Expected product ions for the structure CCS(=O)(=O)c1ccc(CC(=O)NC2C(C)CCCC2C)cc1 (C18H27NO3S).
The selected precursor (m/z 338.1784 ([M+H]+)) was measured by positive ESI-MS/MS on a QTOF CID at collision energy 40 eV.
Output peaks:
1) 69.0701   443 (C5H9+)
2) 91.0548   994 (C7H7+)
3) 107.0498   520 (C7H7O+)
4) 111.0271   41 (C6H7S+)
5) 111.1169   101 (C8H15+)
6) 119.0865   185
7) 136.0766   520 (C8H10NO+)
8) 139.0220   1000 (C7H7OS+)
9) 141.0180   56
10) 155.0170   123 (C7H7O2S+)
11) 165.0017   88 (C8H5O2S+)
12) 182.0276   509 (C8H8NO2S+)
13) 183.0123   43 (C8H7O3S+)
14) 183.0481   294 (C9H11O2S+)
15) 211.0427   257 (C10H11O3S+)
16) 228.0688   410 (C10H14NO3S+)
Collision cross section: 186.6
